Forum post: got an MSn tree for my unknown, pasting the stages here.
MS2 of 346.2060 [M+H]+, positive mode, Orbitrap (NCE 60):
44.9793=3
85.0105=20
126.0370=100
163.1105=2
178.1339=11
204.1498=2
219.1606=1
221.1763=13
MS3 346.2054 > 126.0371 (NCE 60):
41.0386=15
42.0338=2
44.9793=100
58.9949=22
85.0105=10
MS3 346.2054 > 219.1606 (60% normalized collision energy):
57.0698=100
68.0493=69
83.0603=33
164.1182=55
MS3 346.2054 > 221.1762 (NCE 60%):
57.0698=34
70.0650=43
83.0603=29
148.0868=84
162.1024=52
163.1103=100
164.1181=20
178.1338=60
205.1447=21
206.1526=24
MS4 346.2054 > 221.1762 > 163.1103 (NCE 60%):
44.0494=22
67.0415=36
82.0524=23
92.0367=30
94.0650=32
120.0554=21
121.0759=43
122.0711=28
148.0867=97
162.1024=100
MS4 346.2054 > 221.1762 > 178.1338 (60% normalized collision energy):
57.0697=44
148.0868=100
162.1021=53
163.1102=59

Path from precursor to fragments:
C18H28N5S+ -(C12H20N4)-> C6H8NS+
C18H28N5S+ -(C6H9NS)-> C12H19N4+
C18H28N5S+ -(C6H7NS)-> C12H21N4+ -(C3H8N)-> C9H13N3+
C18H28N5S+ -(C6H7NS)-> C12H21N4+ -(C2H5N)-> C10H16N3+
Formula: C18H27N5S
Smiles: Cc1nc(C)c(CN2CCN(c3ccc(C(C)(C)C)nn3)CC2)s1
